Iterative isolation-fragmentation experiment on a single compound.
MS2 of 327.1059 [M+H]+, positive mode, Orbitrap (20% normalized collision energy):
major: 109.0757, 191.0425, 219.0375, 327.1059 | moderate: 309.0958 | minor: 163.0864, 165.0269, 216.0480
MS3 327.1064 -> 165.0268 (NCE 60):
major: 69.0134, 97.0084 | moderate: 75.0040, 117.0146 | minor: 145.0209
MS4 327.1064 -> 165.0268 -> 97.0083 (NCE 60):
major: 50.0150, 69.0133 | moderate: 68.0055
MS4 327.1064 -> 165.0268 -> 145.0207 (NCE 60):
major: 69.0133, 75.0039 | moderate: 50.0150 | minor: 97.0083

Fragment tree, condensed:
C14H14F3N4O2+ -(C9H10N2O)-> C5H4F3N2O+ -(FH)-> C5H3F2N2O+
formula	C14H13F3N4O2
smiles	Cc1ccc(NC(=O)C(C)n2nc(C(F)(F)F)ccc2=O)nc1
